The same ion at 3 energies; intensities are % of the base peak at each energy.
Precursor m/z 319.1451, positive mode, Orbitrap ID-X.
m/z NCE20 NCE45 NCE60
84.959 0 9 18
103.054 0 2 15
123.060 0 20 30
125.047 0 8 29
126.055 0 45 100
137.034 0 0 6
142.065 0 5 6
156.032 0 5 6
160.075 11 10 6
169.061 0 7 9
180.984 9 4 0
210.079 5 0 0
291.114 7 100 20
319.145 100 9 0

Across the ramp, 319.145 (C17H20FN2O3+) is the base peak at the low end and 126.055 (C6H8NO2+) at the high end.
1. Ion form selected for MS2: [M+H]+
2. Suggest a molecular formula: C17H19FN2O3
3. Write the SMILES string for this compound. c1(CCNC(=O)c2cc(=O)c(OCC)cn2C)ccc(F)cc1
